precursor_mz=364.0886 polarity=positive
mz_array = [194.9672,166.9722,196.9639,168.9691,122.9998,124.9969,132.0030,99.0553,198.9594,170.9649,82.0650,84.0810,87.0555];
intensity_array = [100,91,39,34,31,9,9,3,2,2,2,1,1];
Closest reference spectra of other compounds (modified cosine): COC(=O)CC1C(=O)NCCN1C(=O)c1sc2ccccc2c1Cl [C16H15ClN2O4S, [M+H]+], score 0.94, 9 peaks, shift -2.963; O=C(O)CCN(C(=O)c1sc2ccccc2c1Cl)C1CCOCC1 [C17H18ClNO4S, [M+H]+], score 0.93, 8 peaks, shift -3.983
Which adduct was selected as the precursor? [M+H]+
What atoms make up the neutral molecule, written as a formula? C17H18ClN3O2S
What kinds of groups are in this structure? amide; urea; benzene ring; piperidine; thiophene; aryl chloride
Which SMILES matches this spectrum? c1ccc2sc(C(=O)N3CCCC(N4CCNC4=O)C3)cc2c1Cl
Instrument: Bruker timsTOF Pro 2
Collision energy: 60 eV
CCS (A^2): 182.5
